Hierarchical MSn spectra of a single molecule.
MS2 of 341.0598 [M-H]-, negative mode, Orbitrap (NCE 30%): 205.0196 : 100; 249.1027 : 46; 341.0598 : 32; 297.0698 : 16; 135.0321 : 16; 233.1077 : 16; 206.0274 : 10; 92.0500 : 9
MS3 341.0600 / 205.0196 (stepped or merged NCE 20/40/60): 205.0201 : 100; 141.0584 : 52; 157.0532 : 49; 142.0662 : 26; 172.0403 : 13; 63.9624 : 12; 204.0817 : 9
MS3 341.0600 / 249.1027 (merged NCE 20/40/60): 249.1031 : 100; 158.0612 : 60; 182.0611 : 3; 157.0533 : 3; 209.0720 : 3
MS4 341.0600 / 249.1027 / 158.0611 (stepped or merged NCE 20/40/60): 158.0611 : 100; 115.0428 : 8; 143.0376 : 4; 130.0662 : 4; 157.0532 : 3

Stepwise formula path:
C17H13N2O4S-, minus C7H6NO2 gives C10H7NO2S-
1. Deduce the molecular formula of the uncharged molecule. C17H14N2O4S
2. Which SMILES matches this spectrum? Cc1cc(S(=O)(=O)Nc2cccc(C(=O)O)c2)c2ncccc2c1
